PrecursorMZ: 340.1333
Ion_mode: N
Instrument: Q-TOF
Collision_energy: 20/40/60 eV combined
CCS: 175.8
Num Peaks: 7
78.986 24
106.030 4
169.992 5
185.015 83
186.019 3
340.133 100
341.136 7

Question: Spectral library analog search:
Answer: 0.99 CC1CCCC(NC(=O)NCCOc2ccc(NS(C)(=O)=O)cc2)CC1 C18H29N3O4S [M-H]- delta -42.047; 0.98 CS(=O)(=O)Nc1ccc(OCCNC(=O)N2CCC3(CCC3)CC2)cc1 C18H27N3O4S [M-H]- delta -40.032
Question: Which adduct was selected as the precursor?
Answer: [M-H]-
Question: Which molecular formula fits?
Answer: C15H23N3O4S
Question: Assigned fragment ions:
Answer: 185.015 C7H7NO3S-; 169.992 C6H4NO3S-; 106.030 C6H4NO-; 78.986 CH3O2S-
Question: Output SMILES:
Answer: CS(=O)(=O)Nc1ccc(OCCNC(=O)NC2CCCC2)cc1
